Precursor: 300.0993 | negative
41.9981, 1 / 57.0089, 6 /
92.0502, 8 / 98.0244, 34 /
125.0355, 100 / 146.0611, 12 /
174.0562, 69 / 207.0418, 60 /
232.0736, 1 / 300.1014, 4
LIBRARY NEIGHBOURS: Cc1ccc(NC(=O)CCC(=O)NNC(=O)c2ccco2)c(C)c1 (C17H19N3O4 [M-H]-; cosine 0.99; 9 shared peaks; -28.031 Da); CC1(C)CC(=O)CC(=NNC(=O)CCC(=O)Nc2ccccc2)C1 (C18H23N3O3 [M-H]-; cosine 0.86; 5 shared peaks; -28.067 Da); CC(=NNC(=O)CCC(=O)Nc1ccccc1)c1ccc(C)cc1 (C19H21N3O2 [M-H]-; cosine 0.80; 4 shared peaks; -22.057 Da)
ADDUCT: [M-H]-
FORMULA: C15H15N3O4
FRAGMENTS: 207.0418 C9H7N2O4-; 174.0562 C10H8NO2-; 146.0611 C9H8NO-; 125.0355 C5H5N2O2-; 98.0244 C4H4NO2-
SMILES: O=C(CCC(=O)Nc1ccccc1)NNC(=O)c1ccco1
INSTRUMENT: Orbitrap ID-X
COLLISION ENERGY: 30% (normalized)
